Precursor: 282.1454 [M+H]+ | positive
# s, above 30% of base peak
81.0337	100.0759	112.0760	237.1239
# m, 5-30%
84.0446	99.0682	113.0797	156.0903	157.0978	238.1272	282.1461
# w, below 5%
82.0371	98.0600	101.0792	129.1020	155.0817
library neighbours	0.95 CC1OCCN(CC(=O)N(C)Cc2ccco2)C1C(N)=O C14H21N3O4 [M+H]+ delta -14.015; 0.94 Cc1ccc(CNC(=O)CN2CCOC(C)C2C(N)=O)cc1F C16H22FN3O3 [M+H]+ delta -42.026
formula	C13H19N3O4
smiles	CC1OCCN(CC(=O)NCc2ccco2)C1C(N)=O
name	(2R,3S)-4-({[(furan-2-yl)methyl]carbamoyl}methyl)-2-methylmorpholine-3-carboxamide
instrument	Bruker timsTOF Pro 2
collision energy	20/40/60 eV combined
ccs	165.4
